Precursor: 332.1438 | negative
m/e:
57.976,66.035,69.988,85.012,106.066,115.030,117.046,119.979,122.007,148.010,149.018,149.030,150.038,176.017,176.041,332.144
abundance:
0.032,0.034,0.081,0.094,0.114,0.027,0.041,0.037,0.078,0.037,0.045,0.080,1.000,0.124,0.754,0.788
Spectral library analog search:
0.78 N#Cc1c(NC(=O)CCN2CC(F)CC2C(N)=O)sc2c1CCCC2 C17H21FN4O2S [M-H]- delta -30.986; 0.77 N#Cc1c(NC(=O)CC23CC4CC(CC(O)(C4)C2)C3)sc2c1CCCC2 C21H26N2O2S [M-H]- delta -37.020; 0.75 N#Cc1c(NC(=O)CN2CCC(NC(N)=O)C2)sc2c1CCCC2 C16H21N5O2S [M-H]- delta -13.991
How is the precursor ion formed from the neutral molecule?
[M-H]-
Which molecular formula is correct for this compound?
C17H23N3O2S
Fragment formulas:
176.041 C9H8N2S-; 176.017 C9H6NOS-; 150.038 C8H8NS-; 149.030 C8H7NS-; 122.007 C6H4NS-
SMILES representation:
CC1CN(CC(=O)Nc2sc3c(c2C#N)CCCC3)CC(C)O1
MS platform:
Orbitrap ID-X, MSn scans merged into one pseudo-MS2
Energy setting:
merged NCE 20/40/60
